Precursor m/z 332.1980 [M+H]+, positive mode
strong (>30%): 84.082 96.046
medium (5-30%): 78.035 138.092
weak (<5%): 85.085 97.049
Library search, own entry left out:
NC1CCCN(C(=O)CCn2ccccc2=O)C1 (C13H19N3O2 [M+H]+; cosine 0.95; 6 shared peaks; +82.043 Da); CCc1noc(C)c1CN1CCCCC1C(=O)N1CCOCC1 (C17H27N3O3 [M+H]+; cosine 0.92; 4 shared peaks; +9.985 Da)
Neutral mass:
331.1896
Formula:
C18H25N3O3
Can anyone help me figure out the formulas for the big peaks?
138.092 C8H12NO+; 96.046 C5H6NO+; 84.082 C5H10N+; 78.035 C5H4N+
Which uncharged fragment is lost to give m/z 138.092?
C10H14N2O2
Q: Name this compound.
N-(cyclopropylmethyl)-1-[3-(2-oxo-1,2-dihydropyridin-1-yl)propanamido]cyclopentane-1-carboxamide
Deduced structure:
O=C(CCn1ccccc1=O)NC1(C(=O)NCC2CC2)CCCC1
MS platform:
Bruker timsTOF Pro 2
Which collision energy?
60 eV
CCS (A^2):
179.8
